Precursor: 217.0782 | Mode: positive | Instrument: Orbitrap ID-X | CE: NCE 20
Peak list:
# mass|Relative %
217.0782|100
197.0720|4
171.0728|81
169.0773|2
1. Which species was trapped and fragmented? [M+H]+
2. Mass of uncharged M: 216.0710
3. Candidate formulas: C9H10F2N2O2 (-0.5 ppm), C10H14FO2P (-2.9 ppm), C12H9FN2O (+4.8 ppm); 6 CHNOPSFCl formulas within 5 ppm
4. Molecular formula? C9H10F2N2O2
5. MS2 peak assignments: 197.0720 C9H10FN2O2+, 171.0728 C8H9F2N2+
6. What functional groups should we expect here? carboxylic acid; pyrazole
7. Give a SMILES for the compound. O=C(O)Cn1nc(C(F)F)c2c1CCC2
